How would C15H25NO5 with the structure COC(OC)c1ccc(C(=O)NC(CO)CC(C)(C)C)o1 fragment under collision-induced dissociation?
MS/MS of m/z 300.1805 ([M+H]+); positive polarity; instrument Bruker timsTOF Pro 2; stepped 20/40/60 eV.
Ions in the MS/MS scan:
m=75.045;h=4
m=95.013;h=19
m=98.037;h=3
m=110.037;h=2
m=111.045;h=11
m=122.024;h=6
m=123.008;h=4
m=138.032;h=2
m=141.055;h=7
m=154.051;h=23
m=169.050;h=7
m=186.077;h=2
m=268.155;h=100
